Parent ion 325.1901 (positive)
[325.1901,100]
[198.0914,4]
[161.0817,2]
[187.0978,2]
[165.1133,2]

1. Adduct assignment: [M+H]+
2. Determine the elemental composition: C20H24N2O2
3. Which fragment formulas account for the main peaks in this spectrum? 198.0914 C13H12NO+
4. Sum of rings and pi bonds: 10
5. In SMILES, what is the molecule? COc1ccc(-c2ncccc2CNC(=O)CC2CCCC2)cc1
6. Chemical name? 2-CYCLOPENTYL-N-{[2-(4-METHOXYPHENYL)PYRIDIN-3-YL]METHYL}ACETAMIDE
7. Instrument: Orbitrap ID-X
8. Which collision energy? 20% (normalized)
